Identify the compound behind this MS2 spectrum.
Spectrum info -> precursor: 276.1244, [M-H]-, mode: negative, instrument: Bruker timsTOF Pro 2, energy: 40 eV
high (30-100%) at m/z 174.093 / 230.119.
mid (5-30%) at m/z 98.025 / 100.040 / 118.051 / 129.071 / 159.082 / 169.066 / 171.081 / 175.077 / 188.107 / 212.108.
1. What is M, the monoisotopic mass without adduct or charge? 277.1314
2. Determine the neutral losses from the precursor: CH2O2 (formic acid (or H2O + CO)) to 230.119
3. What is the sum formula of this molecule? C15H19NO4
4. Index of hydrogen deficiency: 7
5. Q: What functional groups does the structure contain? carboxylic acid; amide; alcohol; benzene ring
6. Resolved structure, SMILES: C1CC(C(=O)NCC(C)(O)C(=O)O)Cc2ccccc21
